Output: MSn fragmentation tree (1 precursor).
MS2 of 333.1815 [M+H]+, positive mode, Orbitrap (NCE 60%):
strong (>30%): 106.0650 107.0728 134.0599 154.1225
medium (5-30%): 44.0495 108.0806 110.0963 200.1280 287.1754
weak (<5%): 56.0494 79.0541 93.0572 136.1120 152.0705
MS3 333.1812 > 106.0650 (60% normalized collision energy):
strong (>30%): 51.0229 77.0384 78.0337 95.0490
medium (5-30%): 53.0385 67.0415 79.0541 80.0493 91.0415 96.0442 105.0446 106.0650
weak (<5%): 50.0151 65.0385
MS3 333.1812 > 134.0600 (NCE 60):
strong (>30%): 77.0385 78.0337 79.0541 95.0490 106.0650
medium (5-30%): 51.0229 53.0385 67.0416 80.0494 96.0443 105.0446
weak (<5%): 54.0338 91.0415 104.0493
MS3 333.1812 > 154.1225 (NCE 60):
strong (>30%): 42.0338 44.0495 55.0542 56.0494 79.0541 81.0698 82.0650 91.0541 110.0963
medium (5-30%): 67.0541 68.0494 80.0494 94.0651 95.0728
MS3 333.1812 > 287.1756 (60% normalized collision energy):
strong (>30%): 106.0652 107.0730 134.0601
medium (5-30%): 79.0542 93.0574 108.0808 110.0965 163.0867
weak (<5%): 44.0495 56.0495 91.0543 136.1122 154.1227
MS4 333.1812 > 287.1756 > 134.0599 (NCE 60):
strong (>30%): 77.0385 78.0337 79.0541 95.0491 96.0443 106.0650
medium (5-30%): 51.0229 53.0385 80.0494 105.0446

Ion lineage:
C18H25N2O4+ -(C11H17NO4)-> C7H8N+
C18H25N2O4+ -(C10H17NO3)-> C8H8NO+
C18H25N2O4+ -(C9H9NO3)-> C9H16NO+
C18H25N2O4+ -(CH2O2)-> C17H23N2O2+ -(C9H15NO)-> C8H8NO+
formula	C18H24N2O4
smiles	c1cc(C)c(CC(=O)N2CCC(C3CCC(C(=O)O)O3)CC2)cn1
